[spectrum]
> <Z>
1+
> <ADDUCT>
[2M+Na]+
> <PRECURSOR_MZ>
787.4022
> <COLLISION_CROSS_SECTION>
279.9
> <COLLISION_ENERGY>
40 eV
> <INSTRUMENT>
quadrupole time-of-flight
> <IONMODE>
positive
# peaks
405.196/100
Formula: C23H27FN2O2
Rdbe: 11
